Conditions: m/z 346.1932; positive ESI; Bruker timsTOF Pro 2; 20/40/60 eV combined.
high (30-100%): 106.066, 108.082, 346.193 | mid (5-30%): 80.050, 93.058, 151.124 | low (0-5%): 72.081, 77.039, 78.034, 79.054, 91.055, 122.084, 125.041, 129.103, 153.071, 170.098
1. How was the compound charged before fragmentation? [M+H]+
2. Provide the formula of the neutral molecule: C19H24FN3O2
3. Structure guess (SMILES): CC(COc1ccccc1F)NC(=O)N(CC)C(C)c1cccnc1
